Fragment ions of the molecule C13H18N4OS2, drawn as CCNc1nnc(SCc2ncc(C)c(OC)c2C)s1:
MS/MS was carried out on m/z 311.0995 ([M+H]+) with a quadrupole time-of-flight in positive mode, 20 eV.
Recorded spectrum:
182.0641	100
311.0999	40
130.0438	7
278.1202	7
151.0996	4
150.0919	4
277.1125	2
Collision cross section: 171.2
